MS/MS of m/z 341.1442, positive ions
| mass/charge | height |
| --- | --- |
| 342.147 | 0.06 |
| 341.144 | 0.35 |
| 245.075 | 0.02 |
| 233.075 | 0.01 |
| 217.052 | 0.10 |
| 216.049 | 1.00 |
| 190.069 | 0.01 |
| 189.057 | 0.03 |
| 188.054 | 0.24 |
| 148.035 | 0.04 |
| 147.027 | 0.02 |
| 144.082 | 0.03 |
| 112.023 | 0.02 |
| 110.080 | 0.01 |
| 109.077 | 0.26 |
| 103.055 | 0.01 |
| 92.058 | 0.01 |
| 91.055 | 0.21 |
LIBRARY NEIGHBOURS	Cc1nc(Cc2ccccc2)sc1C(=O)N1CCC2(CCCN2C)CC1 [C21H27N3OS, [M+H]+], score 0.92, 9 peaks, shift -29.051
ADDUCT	[M+H]+
NEUTRAL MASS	340.1358
FORMULA	C18H20N4OS
RDBE	11
GROUPS	amide, benzene ring, pyrazole, thiazole
SMILES	Cc1nc(Cc2ccccc2)sc1C(=O)NCCc1ccnn1C
INSTRUMENT	Bruker timsTOF Pro 2
COLLISION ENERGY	20/40/60 eV combined
CCS	185.3
